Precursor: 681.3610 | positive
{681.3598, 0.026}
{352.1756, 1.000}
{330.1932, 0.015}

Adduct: [2M+Na]+. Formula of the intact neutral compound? C17H23N5O2. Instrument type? Bruker timsTOF Pro 2. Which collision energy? 20 eV. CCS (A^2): 247.2.
